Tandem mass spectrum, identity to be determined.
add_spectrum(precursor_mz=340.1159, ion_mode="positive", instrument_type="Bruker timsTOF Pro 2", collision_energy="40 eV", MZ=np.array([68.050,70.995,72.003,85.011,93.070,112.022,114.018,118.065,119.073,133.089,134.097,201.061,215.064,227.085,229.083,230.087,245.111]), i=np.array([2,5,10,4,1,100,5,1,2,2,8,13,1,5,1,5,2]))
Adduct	[M+H]+
Formula	C15H21N3O2S2
Name	3-(dimethylamino)-N,4-dimethyl-N-[(4-methyl-1,3-thiazol-2-yl)methyl]benzene-1-sulfonamide
Smiles	Cc1csc(CN(C)S(=O)(=O)c2ccc(C)c(N(C)C)c2)n1
